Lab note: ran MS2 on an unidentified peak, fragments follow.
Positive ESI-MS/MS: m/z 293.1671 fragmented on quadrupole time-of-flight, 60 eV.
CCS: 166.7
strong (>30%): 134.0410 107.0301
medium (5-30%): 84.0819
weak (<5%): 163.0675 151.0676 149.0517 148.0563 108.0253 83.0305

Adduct [M+H]+ -> M = 293.1671 - 1.0073 = 292.1598 Da
My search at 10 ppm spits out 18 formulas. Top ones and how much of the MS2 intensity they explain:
C16H21FN2O2 +3.8 ppm, 100%
C11H19F3N6 -8.6 ppm, 15%
C14H29O2PS -9.5 ppm, 57%
C21H21F -9.9 ppm, 26%
C11H24N4O3S +10.0 ppm, 74%
The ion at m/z 107.0301 discriminates the candidates: C16H21FN2O2 gives C7H4F+, while C11H24N4O3S offers no subformula.
Fragment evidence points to C16H21FN2O2; deviation +3.8 ppm, 7 rings plus double bonds.
Can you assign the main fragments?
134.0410 C8H5FN+, loss of C8H17NO2
107.0301 C7H4F+, loss of C9H18N2O2
84.0819 C5H10N+, loss of C11H12FNO2
Which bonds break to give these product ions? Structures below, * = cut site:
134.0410 *Cc1cc(F)ccc1C#N
107.0301 *Cc1cc(F)ccc1*
Taken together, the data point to COCC1CN(Cc2cc(F)ccc2C#N)CC(C)(C)O1 (C16H21FN2O2).
